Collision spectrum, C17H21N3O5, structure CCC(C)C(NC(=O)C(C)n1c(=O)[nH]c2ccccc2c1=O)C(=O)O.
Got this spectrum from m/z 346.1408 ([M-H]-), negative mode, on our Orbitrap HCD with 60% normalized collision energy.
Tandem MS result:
130.086/1.000
144.044/0.459
171.055/0.281
214.061/0.169
41.998/0.146
161.034/0.105
212.045/0.065
156.032/0.064
